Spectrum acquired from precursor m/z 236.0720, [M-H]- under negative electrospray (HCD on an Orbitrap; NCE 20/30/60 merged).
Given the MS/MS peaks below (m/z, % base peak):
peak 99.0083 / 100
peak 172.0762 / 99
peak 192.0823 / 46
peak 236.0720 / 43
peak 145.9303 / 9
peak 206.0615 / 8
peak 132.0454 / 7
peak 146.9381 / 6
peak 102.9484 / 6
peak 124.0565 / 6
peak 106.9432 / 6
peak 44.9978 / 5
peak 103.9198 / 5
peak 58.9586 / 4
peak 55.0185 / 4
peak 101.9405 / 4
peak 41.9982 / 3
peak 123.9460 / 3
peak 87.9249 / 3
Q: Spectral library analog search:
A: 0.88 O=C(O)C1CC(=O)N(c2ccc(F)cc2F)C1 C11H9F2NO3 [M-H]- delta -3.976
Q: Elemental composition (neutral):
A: C12H12FNO3
Q: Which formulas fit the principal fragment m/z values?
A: 206.0615 C11H9FNO2-; 192.0823 C11H11FNO-; 172.0762 C11H10NO-; 132.0454 C8H6NO-; 99.0083 C4H3O3-
Q: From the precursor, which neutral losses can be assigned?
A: CH2O (formaldehyde) to 206.0615, CO2 (carbon dioxide) to 192.0823
Q: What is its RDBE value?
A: 7
Q: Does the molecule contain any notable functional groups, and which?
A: carboxylic acid, lactam, benzene ring, aryl fluoride
Q: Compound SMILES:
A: Cc1ccc(N2CC(C(=O)O)CC2=O)c(F)c1
